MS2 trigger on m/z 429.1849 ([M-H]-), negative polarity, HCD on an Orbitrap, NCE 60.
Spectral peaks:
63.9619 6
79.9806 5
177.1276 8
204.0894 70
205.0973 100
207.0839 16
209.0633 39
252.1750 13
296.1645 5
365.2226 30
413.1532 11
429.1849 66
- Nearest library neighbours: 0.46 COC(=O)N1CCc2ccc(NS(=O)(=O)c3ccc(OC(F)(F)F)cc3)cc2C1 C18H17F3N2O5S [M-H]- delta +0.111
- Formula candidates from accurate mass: C23H30N2O4S (-1.1 ppm), C27H22N6 (+3.7 ppm), C19H37F2O2PS2 (-4.4 ppm), C16H35N2O7PS (+4.5 ppm); 78 CHNOPSFCl formulas within 5 ppm
- MolecularFormula: C23H30N2O4S
- Can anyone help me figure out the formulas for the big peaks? 413.1532 C22H25N2O4S-, 209.0633 C11H13O2S-, 207.0839 C12H15OS-, 205.0973 C11H13N2O2-, 204.0894 C11H12N2O2-
- Elucidated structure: Cc1cc(C(C)(C)C)cc(S(=O)(=O)Nc2ccc(C(=O)N3CCOCC3)cc2)c1C
